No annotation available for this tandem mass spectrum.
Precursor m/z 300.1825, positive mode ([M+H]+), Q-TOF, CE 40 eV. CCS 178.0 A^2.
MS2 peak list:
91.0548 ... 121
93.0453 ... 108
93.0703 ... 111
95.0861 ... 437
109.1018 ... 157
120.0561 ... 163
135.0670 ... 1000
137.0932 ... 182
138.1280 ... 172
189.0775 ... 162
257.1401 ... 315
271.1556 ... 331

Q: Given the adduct [M+H]+, what is the neutral mass? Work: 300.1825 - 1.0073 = 299.1752 Da.
10 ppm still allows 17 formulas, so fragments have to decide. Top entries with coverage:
C13H22FN5O2 -1.8 ppm, 89%
C16H21N5O +2.0 ppm, 94%
C14H26N3O2P -3.5 ppm, 94%
C15H26ClN3O -4.1 ppm, 84%
C15H25NO5 +6.5 ppm, 86%
Rather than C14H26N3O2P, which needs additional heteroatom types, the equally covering C16H21N5O is selected (+2.0 ppm, RDBE 9).
Fragment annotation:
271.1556 C15H19N4O+, loss of CH3N
257.1401 C14H17N4O+, loss of C2H5N
189.0775 C9H9N4O+, loss of C7H13N
138.1280 C9H16N+, loss of C7H6N4O
135.0670 C6H7N4+, loss of C10H15NO
120.0561 C6H6N3+, loss of C10H16N2O
109.1018 C8H13+, loss of C8H9N5O
95.0861 C7H11+, loss of C9H11N5O
91.0548 C7H7+, loss of C9H15N5O
Identified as Cc1cnc(-c2noc(C3CNCC34CCCCC4)n2)nc1 (molecular formula C16H21N5O).
